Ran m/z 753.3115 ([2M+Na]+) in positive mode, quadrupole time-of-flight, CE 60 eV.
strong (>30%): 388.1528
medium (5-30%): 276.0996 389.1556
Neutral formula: C22H23NO4. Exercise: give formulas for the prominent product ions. 388.1528 C22H23NNaO4+; 276.0996 C16H15NNaO2+. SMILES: O=C(COC(=O)C1(O)CCCC1)N1c2ccccc2CCc2ccccc21.
